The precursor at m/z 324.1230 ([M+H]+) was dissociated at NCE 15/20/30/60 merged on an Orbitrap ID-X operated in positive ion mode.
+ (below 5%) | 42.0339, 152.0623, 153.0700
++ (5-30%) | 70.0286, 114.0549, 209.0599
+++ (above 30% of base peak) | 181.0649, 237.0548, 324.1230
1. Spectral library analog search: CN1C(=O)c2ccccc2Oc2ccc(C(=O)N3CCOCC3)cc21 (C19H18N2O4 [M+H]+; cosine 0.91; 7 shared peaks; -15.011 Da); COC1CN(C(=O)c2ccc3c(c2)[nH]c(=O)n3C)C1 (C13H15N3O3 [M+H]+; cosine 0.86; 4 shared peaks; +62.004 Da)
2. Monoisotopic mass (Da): 323.1158
3. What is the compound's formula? C19H17NO4
4. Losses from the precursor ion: C4H9NO (morpholine) to 237.0548
5. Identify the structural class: 2-arylbenzofuran flavonoids
6. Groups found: amide, phenol, benzene ring, morpholine, furan
7. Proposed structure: O=C(c1c(-c2ccccc2)oc2ccc(O)cc12)N1CCOCC1
